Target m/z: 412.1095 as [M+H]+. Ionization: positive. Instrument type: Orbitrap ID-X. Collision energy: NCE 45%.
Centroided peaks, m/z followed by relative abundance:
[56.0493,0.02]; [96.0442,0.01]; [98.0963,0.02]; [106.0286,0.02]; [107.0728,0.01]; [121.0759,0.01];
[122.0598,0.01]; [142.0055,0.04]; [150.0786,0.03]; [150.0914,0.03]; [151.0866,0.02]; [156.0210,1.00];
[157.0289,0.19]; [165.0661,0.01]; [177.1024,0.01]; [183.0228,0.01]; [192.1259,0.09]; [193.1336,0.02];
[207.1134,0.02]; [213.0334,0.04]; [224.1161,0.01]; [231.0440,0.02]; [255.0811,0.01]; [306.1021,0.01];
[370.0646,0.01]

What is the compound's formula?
C18H22ClN3O4S
Connectivity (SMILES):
COc1ccc(NS(=O)(=O)c2cc3n(c2)CCCN(C(C)C)C3=O)cc1Cl
Assigned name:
N-(3-CHLORO-4-METHOXYPHENYL)-1-OXO-2-(PROPAN-2-YL)-1H,2H,3H,4H,5H-PYRROLO[1,2-A][1,4]DIAZEPINE-8-SULFONAMIDE
